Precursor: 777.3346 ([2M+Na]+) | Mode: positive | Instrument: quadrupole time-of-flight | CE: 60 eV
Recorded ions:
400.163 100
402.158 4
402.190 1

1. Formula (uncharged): C17H24ClN7O
2. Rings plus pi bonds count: 9
